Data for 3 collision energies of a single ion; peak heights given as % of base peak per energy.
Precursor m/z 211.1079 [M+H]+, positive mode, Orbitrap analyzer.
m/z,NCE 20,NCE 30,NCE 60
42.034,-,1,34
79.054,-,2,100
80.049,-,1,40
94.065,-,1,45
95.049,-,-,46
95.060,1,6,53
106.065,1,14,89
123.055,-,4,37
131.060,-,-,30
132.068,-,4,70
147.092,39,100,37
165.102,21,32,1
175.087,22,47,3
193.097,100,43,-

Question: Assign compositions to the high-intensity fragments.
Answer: 193.097 C10H13N2O2+, 175.087 C10H11N2O+, 165.102 C9H13N2O+, 147.092 C9H11N2+, 132.068 C8H8N2+, 131.060 C8H7N2+, 123.055 C6H7N2O+, 106.065 C7H8N+
Question: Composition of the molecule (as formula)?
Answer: C10H14N2O3
Question: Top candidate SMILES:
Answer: n1c(C2CCOCC2)c(C(=O)O)cn1C
